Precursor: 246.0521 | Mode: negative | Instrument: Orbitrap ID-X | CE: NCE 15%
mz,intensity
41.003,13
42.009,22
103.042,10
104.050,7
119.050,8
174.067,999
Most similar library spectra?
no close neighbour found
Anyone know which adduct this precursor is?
[M-H]-
Candidate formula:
C11H9N3O4
Precursor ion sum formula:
C11H8N3O4-
Peak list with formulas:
174.067 C9H8N3O-
Identify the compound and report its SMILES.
[N-]=[N+]=NCc1cccc(C(O)=CC(=O)C(=O)O)c1
Known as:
HIV-1 Integrase Inhibitor
